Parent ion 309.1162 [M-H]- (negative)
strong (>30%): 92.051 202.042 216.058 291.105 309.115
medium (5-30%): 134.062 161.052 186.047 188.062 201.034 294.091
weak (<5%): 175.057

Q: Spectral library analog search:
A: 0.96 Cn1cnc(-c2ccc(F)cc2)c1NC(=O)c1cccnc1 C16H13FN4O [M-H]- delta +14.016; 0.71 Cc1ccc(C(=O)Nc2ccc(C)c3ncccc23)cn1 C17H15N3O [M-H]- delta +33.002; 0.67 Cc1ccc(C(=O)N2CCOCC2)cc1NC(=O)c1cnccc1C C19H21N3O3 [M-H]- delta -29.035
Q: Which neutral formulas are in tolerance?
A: C19H19ClN2 (-0.6 ppm), C17H15FN4O (+1.6 ppm), C13H20F2O6 (+2.2 ppm), C13H23FO5S (-5.0 ppm), C19H18O4 (+9.6 ppm); 39 CHNOPSFCl formulas within 10 ppm
Q: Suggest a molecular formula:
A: C17H15FN4O
Q: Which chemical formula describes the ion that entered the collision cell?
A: C17H14FN4O-
Q: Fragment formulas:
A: 216.058 C11H7FN3O-, 202.042 C10H5FN3O-, 92.051 C6H6N-
Q: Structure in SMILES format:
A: Cc1ccc(C(=O)Nc2c(-c3ccc(F)cc3)ncn2C)cn1
Q: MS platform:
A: Bruker timsTOF Pro 2
Q: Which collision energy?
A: 40 eV
Q: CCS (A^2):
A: 174.9
